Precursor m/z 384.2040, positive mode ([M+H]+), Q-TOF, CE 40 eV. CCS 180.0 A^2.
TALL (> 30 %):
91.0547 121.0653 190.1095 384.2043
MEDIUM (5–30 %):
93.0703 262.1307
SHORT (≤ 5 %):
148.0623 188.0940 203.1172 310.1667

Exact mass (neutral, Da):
383.1957
Parent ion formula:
C20H26N5O3+
Note: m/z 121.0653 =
C8H9O+
Single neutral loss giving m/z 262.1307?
C8H10O
Molecular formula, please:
C20H25N5O3
Number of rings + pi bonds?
11
Substructures:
alcohol; methoxy; aniline nitrogen; benzene ring; pyrrolidine; imidazole; pyrimidine
Canonical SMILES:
C(OCc1ccccc1OC)C(O)Cn1cnc2c(N3CCCC3)ncnc21
Putative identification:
1-[(2-methoxyphenyl)methoxy]-3-[6-(pyrrolidin-1-yl)-9H-purin-9-yl]propan-2-ol
